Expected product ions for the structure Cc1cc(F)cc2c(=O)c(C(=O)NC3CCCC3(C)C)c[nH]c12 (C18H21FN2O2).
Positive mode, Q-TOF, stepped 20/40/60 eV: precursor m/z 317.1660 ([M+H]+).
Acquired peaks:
204.0473 100 C11H7FNO2+
317.1663 38 C18H22FN2O2+
203.0626 32 C11H8FN2O+
148.0567 20 C9H7FN+
221.0728 19 C11H10FN2O2+
176.0517 11 C10H7FNO+
160.0567 5 C10H7FN+
114.1286 5 C7H16N+
101.0392 4
222.0659 4
97.1018 3 C7H13+
